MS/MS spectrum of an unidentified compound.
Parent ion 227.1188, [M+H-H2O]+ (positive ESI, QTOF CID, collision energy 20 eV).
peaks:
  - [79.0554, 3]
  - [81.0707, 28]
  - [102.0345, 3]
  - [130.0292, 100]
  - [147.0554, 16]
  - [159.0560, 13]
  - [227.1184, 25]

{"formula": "C14H16N2O2", "groups": "amide; alcohol; nitrile; benzene ring", "smiles": "N#Cc1cccc(C(=O)NCC2(CO)CCC2)c1"}
